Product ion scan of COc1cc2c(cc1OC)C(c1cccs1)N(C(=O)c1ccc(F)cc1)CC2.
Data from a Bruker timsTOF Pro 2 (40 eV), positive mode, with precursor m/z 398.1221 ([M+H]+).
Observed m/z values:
m/z: 123.0246 95.0295
Int.: 100 8
ion: [C7H4FO+] [C6H4F+]
